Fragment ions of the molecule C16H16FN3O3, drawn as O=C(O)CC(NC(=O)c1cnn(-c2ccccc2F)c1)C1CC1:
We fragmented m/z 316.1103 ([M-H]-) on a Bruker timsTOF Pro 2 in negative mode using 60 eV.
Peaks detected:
134.0405/100
114.0346/43
141.0451/43 <C9H5N2->
110.0402/16
95.0289/10 <C6H4F->
110.0361/7 <C4H4N3O->
161.0527/6 <C9H6FN2->
